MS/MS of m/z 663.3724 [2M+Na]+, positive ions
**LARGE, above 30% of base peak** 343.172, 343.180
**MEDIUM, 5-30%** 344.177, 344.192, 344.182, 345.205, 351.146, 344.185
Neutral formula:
C18H25FN2O2
IHD?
7
MS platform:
Bruker timsTOF Pro 2
CE:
20/40 eV combined
CCS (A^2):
261.2
